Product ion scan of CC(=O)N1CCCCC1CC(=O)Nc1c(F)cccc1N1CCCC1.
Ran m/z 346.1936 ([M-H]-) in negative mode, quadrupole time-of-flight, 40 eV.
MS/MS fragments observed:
peak(133.0408, 0.032) [C7H5N2O-] peak(145.0404, 0.024) [C8H5N2O-]
peak(146.0473, 0.035) [C8H6N2O-] peak(147.0563, 0.022) [C8H7N2O-]
peak(150.0923, 0.112) [C9H12NO-] peak(157.0402, 0.023) [C9H5N2O-]
peak(159.0562, 0.038) [C9H7N2O-] peak(187.0877, 0.581) [C11H11N2O-]
peak(201.1033, 0.733) [C12H13N2O-] peak(255.1501, 0.057) [C16H19N2O-]
peak(257.1663, 0.110) [C16H21N2O-] peak(284.1776, 1.000)
peak(326.1885, 0.097) [C19H24N3O2-]
Collision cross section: 186.5
